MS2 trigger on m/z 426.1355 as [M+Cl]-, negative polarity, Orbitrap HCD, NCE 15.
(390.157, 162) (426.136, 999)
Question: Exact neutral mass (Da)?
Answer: 391.1663
Question: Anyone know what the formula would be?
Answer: C20H26ClN3O3
Question: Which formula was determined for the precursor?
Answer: C20H26Cl2N3O3-
Question: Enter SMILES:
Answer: CC(C)N1CC(NC(=O)C2CCCN(C(=O)c3ccc(Cl)cc3)C2)CC1=O
